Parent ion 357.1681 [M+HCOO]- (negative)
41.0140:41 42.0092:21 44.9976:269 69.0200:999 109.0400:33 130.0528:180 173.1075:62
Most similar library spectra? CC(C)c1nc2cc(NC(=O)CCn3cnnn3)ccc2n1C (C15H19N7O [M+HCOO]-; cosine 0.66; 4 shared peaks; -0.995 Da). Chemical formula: C16H20N6O. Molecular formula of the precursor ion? C17H21N6O3-. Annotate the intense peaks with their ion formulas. 69.0200 CHN4-. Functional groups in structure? amide; benzene ring; indole. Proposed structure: CC(C)n1ccc2c(NC(=O)CCCn3cnnn3)cccc21. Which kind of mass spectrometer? Orbitrap ID-X. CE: NCE 60.
